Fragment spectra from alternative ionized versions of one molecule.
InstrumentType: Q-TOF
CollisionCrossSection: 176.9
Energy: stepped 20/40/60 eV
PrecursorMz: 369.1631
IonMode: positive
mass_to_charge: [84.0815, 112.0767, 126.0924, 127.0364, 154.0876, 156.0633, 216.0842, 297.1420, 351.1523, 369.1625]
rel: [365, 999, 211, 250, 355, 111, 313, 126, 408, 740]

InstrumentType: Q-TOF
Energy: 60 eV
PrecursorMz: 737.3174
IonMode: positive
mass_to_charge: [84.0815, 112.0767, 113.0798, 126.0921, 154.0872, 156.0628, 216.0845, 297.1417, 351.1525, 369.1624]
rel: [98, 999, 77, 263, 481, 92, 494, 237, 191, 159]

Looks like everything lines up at 368.1558 from 369.1631 as [M+H]+; 368.1551 from 737.3174 as [2M+H]+ neutral.
formula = C18H22F2N2O4
fragments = from the [M+H]+ precursor, 351.1523 C18H21F2N2O3+, 216.0842 C10H12F2NO2+, 127.0364 C7H5F2+, 112.0767 C6H10NO+, 84.0815 C5H10N+
smiles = C(CN(Cc1cccc(F)c1F)C(=O)C1CCN(C(C)=O)CC1)C(=O)O
